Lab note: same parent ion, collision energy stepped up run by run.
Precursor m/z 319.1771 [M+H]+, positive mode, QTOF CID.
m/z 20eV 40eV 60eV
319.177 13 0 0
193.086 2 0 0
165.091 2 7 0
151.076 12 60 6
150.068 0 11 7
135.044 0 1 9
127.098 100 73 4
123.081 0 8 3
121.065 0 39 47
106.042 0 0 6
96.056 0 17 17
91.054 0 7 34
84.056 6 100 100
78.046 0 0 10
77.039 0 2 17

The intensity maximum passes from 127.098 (C5H11N4+) at low energy to 84.056 (C3H6N3+) at high energy.
Question: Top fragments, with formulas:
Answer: 151.076 C9H11O2+, 127.098 C5H11N4+, 121.065 C8H9O+, 96.056 C4H6N3+, 91.054 C7H7+, 84.056 C3H6N3+, 77.039 C6H5+
Question: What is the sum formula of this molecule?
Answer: C16H22N4O3
Question: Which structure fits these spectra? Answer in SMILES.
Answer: COc1ccc(OC)c(CCC(=O)N(C)Cc2nc(C)n[nH]2)c1
